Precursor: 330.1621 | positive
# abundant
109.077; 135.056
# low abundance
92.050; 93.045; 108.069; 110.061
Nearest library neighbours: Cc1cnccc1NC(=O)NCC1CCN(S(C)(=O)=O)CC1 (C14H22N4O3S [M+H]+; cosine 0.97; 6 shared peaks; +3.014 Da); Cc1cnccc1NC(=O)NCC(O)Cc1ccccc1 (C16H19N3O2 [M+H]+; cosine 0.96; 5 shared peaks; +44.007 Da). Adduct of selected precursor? [M+H]+. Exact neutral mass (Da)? 329.1540. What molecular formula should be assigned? C18H20FN3O2. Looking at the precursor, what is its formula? C18H21FN3O2+. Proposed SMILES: Cc1cc(NC(=O)NCC2CCOC2c2ccc(F)cc2)ccn1. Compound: 3-{[(2R,3S)-2-(4-fluorophenyl)oxolan-3-yl]methyl}-1-(2-methylpyridin-4-yl)urea. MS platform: Bruker timsTOF Pro 2. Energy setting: 40 eV. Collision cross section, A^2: 176.6.
